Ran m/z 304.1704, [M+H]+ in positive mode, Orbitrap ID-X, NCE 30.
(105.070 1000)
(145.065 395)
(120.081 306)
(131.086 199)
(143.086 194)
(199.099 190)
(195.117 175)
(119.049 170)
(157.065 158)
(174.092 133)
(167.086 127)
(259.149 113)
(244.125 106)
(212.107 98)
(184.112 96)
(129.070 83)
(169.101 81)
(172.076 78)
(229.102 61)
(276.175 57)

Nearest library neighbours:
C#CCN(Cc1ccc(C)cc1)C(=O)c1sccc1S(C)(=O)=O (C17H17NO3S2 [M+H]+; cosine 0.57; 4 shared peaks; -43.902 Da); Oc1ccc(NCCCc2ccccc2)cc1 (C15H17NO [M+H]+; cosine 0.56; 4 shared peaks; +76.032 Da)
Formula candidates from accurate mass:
C18H22FNO2 (-1.1 ppm), C9H24F2N5O2P (-1.5 ppm), C10H24ClF2N5O (-2.0 ppm), C21H21NO (+2.7 ppm), C13H25F4NS (-4.2 ppm); 12 CHNOPSFCl formulas within 5 ppm
Empirical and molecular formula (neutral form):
C21H21NO
Major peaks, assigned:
145.065 C10H9O+, 143.086 C11H11+, 131.086 C10H11+
Identity:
Ubiquitin Isopeptidase Inhibitor II, F6
Suggested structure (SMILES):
Cc1ccc(C=C2CNCC(=Cc3ccc(C)cc3)C2=O)cc1
